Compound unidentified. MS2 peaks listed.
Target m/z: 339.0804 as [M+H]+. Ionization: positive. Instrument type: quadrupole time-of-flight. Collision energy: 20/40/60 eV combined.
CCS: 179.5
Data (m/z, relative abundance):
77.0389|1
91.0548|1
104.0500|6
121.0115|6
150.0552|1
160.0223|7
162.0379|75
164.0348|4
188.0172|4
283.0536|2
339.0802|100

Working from [M+H]+: M = 339.0804 - 1.0073 = 338.0731 Da.
109 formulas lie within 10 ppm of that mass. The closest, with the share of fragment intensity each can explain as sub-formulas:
C9H16FN6O3PS +1.5 ppm, 100%
C15H15FN2O4S -1.6 ppm, 98%
C12H13F3N2O6 +1.6 ppm, 93%
C18H14N2O3S +1.8 ppm, 98%
C10H10N8O6 +2.3 ppm, 93%
Equal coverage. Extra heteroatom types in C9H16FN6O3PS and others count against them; C18H14N2O3S stands (+1.8 ppm, RDBE 13).
Identify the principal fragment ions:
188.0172 C10H6NOS+, loss of C8H9NO2
164.0348 C8H6NO3+, loss of C10H9NS
162.0379 C9H8NS+, loss of C9H7NO3
160.0223 C9H6NS+, loss of C9H9NO3
104.0500 C7H6N+, loss of C11H9NO3S
Hence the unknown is O=C(Nc1ccc2c(c1)OCCO2)c1cnc(-c2ccccc2)s1, corresponding to C18H14N2O3S.
